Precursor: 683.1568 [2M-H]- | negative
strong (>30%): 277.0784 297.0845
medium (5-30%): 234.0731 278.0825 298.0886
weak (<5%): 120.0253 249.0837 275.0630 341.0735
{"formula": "C18H12F2N2O3", "precursor_ion": "C36H23F4N4O6-", "fragments": "297.0845 C17H11F2N2O-; 277.0784 C17H10FN2O-; 275.0630 C17H8FN2O-; 120.0253 C7H3FN-", "smiles": "O=C(NC(C(=O)O)c1ccc(F)cc1F)c1ccc2ncccc2c1", "instrument": "Bruker timsTOF Pro 2", "collision_energy": "40 eV", "ccs": "250.7"}
